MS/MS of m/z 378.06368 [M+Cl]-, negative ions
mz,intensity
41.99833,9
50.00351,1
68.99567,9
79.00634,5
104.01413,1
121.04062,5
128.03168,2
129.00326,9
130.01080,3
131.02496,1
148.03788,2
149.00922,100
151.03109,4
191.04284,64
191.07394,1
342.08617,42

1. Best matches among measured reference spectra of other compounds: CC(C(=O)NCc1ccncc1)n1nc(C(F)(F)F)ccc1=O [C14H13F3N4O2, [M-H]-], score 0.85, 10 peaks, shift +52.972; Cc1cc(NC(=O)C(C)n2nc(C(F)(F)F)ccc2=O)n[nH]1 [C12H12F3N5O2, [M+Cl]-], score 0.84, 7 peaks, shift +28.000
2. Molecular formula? C15H13F4N3O2
3. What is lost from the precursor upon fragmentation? ClH (hydrogen chloride) to 342.08617
4. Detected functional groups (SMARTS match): amide, benzene ring, trifluoromethyl, aryl fluoride
5. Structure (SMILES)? Cc1ccc(F)cc1NC(=O)C(C)n1nc(C(F)(F)F)ccc1=O
6. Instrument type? Orbitrap ID-X, MSn scans merged into one pseudo-MS2
7. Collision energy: NCE 15/20/40/60 merged
